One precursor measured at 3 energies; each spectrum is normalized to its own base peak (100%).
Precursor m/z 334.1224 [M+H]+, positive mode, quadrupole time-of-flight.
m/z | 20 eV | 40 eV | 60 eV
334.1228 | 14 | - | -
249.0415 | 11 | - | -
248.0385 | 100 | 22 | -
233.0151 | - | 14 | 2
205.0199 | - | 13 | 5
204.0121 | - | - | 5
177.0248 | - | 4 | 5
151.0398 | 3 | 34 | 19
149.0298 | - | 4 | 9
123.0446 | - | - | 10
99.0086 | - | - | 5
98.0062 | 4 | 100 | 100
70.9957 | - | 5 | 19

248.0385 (C12H10NO3S+) rules the low-energy spectrum, and 98.0062 (C4H4NS+) rules the high-energy one.
Give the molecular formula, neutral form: C16H19N3O3S
Q: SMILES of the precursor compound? COc1cc(C(=O)N2CCC(N)C2)ccc1OCc1cscn1
Which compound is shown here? (3R)-1-{3-methoxy-4-[(1,3-thiazol-4-yl)methoxy]benzoyl}pyrrolidin-3-amine
